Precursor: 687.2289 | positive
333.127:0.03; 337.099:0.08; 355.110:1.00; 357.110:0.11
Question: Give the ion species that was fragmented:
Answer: [2M+Na]+
Question: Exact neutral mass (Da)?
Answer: 332.1195
Question: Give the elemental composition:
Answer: C17H20N2O3S
Question: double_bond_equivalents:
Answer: 9
Question: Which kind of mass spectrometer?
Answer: Bruker timsTOF Pro 2
Question: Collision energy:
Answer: 40 eV
Question: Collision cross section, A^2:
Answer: 256.3
